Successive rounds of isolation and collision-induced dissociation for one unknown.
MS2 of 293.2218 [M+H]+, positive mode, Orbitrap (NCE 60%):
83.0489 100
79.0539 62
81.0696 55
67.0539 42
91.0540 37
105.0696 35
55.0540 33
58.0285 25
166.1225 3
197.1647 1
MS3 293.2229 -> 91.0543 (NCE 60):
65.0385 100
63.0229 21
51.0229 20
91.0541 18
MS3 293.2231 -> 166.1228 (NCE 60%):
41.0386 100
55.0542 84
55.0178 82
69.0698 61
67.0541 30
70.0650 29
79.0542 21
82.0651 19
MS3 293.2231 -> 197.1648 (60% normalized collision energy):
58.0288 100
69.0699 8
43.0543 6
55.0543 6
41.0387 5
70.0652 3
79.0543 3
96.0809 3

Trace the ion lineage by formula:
C17H29N2O2+ -(C10H22N2O2)-> C7H7+
C17H29N2O2+ -(C7H13NO)-> C10H16NO+
C17H29N2O2+ -(C6H8O)-> C11H21N2O+
Formula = C17H28N2O2
Smiles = O1CCC2C(NC3CCCC3C(=O)NC)C3(CCCC3)C12
